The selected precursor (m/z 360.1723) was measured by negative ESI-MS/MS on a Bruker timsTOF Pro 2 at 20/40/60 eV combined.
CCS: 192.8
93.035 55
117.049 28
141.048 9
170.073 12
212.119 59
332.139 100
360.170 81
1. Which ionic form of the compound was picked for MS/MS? [M-H]-
2. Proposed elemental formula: C22H23N3O2
3. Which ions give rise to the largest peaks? 170.073 C10H8N3-; 117.049 C7H5N2-; 93.035 C6H5O-
4. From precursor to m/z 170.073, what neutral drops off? C12H14O2
5. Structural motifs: amide, benzene ring, pyrazole
6. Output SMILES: CCOc1ccccc1C(=O)Nc1c(C)c(C2CC2)nn1-c1ccccc1
7. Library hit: N-(3-cyclopropyl-4-methyl-1-phenyl-1H-pyrazol-5-yl)-2-ethoxybenzamide
